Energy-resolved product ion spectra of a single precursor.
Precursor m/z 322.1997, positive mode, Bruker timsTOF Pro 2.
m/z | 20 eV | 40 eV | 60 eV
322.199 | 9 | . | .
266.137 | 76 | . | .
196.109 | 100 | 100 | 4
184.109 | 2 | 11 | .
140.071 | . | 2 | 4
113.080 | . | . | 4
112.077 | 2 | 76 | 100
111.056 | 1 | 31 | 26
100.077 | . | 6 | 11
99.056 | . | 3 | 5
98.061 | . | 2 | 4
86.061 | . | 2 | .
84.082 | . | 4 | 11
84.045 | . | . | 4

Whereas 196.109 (C9H14N3O2+) is the most intense fragment under gentle conditions, 112.077 (C6H10NO+) prevails under harsh ones.
How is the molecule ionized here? [M+H]+
MS2 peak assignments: 266.137 C10H16N7O2+, 196.109 C9H14N3O2+, 184.109 C8H14N3O2+, 112.077 C6H10NO+, 111.056 C5H7N2O+, 100.077 C5H10NO+, 84.082 C5H10N+
Molecular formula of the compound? C14H23N7O2
Putative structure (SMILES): Cc1nnc(C2CN(Cc3nnnn3C(C)(C)C)CC(C)O2)o1
